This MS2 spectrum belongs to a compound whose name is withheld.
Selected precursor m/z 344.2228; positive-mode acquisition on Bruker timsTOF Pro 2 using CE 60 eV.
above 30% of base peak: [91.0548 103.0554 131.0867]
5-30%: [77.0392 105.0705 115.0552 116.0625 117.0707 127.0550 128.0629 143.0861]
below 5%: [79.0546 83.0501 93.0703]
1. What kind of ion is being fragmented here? [M+H]+
2. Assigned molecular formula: C21H29NO3
3. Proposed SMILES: CCOC1CC(NC(=O)C2(c3ccccc3)CCOCC2)C12CCC2
4. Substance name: N-{3-ethoxyspiro[3.3]heptan-1-yl}-4-phenyloxane-4-carboxamide
